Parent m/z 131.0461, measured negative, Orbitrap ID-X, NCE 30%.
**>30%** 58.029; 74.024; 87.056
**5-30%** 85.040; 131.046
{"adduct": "[M-H]-", "candidate_formulas": "C4H8N2O3 (-0.9 ppm)", "formula": "C4H8N2O3", "diagnostic_ions": "74.024 = glycinate", "class": "Carboxylic acids and derivatives / Amino acids, peptides, and analogues", "smiles": "N(CC(=O)O)C(=O)CN", "name": "Glycylglycine"}
